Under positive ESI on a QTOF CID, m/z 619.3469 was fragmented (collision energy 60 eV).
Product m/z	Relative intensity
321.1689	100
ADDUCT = [2M+Na]+
FORMULA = C17H22N4O
RDBE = 9
